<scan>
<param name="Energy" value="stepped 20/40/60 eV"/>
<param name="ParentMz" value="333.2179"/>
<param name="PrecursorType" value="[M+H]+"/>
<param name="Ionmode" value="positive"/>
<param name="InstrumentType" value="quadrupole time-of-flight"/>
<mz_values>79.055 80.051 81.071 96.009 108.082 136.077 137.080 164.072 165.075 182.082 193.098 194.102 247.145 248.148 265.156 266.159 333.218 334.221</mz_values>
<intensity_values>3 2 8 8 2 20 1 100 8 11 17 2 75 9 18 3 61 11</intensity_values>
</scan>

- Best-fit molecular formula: C19H28N2O3
- What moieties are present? amide, piperidine
- Structure, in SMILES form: C(=O)(c1coc(C2CCCC2)n1)N1CCC(OC2CCCC2)CC1
